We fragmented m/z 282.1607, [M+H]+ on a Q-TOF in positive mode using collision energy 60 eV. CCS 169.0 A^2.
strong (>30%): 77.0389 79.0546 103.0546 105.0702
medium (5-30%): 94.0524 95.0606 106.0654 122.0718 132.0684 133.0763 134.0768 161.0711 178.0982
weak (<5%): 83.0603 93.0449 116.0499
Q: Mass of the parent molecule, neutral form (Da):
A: 281.1528
Q: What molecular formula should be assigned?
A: C17H19N3O
Q: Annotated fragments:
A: 105.0702 C8H9+, 79.0546 C6H7+, 77.0389 C6H5+
Q: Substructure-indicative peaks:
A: 77.0389 = phenyl
Q: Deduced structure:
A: CC(Nc1ccc(N2CCCC2=O)cn1)c1ccccc1
